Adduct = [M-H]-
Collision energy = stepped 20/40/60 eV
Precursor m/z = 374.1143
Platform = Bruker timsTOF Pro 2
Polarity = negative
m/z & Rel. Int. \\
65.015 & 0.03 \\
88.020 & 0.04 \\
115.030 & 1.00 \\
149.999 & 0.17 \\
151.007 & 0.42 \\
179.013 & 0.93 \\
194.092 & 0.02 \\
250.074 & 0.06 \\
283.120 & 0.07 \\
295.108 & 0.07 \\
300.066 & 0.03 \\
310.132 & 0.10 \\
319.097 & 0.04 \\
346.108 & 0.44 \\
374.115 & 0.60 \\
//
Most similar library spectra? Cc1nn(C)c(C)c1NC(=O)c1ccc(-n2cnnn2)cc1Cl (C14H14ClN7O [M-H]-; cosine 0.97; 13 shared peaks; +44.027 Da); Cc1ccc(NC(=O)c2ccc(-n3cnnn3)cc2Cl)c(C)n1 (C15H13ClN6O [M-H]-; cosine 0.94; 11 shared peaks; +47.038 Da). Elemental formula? C16H18ClN7O2. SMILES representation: COCCn1nc(C)c(NC(=O)c2ccc(-n3cnnn3)cc2Cl)c1C. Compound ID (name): 2-chloro-N-[1-(2-methoxyethyl)-3,5-dimethyl-1H-pyrazol-4-yl]-4-(1H-1,2,3,4-tetrazol-1-yl)benzamide.
